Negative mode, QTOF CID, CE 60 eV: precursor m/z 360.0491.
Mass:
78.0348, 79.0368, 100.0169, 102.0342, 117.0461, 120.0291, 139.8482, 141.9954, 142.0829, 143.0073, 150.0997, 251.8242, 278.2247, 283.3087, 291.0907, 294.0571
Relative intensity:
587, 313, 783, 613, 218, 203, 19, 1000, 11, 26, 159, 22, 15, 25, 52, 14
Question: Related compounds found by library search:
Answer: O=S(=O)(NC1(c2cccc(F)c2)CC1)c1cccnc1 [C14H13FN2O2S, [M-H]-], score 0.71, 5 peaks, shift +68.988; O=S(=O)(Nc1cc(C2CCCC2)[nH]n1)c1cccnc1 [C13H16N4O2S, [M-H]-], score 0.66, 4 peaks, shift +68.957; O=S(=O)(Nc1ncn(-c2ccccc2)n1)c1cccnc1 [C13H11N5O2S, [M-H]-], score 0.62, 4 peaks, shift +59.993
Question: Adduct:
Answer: [M-H]-
Question: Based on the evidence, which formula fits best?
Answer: C13H16FN3O4S2
Question: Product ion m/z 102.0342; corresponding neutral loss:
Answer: C6H11FN2O4S2
Question: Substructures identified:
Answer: nitrile; sulfonamide; benzene ring; piperidine; aryl fluoride
Question: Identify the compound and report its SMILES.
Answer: CS(=O)(=O)NC1CCCN(S(=O)(=O)c2ccc(C#N)cc2F)C1
